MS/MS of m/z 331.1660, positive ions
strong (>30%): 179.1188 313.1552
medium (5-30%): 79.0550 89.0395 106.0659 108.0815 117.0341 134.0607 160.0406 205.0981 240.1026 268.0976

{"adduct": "[M+H]+", "neutral_mass": "330.1580", "candidate_formulas": "C18H22N2O4 (+2.3 ppm), C9H27N6O3PS (-4.8 ppm), C13H28F2N2OS2 (-7.2 ppm); 48 CHNOPSFCl formulas within 10 ppm", "formula": "C18H22N2O4", "fragments": "313.1552 C18H21N2O3+; 205.0981 C11H13N2O2+; 179.1188 C10H15N2O+", "smiles": "CCNC(=O)c1ccc(C)c(NC(=O)C2CC=CCC2C(=O)O)c1", "instrument": "Bruker timsTOF Pro 2", "collision_energy": "stepped 20/40/60 eV", "ccs": "182.5"}
